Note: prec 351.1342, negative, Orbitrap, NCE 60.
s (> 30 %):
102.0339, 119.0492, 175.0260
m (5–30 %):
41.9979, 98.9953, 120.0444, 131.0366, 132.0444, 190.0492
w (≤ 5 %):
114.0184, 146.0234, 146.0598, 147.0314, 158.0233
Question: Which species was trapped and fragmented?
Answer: [M-H]-
Question: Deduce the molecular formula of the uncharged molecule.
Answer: C20H20N2O4
Question: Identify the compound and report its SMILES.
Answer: c1(CC(NC(=O)c2ccccc2OC)C(=O)OC)c[nH]c2ccccc12
